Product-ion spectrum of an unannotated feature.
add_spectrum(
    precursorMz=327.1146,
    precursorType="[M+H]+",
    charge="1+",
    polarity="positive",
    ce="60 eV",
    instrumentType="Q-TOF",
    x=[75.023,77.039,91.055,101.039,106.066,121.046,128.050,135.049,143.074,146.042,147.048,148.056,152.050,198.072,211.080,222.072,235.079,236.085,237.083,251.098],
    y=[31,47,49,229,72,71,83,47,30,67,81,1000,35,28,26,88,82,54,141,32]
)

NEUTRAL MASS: 326.1067
FORMULA: C18H15FN2O3
SMILES: O=C(O)Cc1cccc(NC(=O)Cc2c[nH]c3ccc(F)cc23)c1
